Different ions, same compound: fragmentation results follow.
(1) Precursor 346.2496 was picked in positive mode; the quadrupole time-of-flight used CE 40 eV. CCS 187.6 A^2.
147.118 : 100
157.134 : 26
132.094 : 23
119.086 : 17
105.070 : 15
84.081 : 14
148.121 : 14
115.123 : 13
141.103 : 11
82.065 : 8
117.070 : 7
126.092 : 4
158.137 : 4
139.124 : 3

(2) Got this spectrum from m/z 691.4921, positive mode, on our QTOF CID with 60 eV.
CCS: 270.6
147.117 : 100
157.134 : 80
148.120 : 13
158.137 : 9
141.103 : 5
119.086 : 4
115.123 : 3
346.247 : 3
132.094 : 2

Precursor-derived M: 345.2423 from 346.2496 as [M+H]+, 345.2424 from 691.4921 as [2M+H]+.
Write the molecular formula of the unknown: C20H31N3O2
Can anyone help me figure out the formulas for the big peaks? from the [2M+H]+ precursor, 157.134 C8H17N2O+, 147.117 C11H15+, 141.103 C7H13N2O+, 119.086 C9H11+, 115.123 C6H15N2+
Translate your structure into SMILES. CC(=O)N1CCC(CN(C)C(=O)NCc2ccc(C(C)(C)C)cc2)C1
